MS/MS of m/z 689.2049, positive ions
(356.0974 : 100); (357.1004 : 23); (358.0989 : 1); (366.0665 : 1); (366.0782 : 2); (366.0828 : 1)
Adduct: [2M+Na]+
Neutral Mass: 333.1089
Formula: C17H14F3N3O
Precursor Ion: C34H28F6N6NaO2+
Instrument: Bruker timsTOF Pro 2
Collision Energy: stepped 20/40/60 eV
Ccs: 246.6
